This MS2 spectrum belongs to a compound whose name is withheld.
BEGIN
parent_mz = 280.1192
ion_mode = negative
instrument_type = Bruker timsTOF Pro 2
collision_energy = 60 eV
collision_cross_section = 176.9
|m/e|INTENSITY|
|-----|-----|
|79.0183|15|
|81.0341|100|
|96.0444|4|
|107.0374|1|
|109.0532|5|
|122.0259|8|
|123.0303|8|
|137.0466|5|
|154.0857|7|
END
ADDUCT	[M-H]-
NEUTRAL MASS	281.1263
FORMULA	C14H19NO5
GROUPS	carboxylic acid, amide, furan
SMILES	Cc1occc1C(=O)NCC1(CC(=O)O)CCOCC1
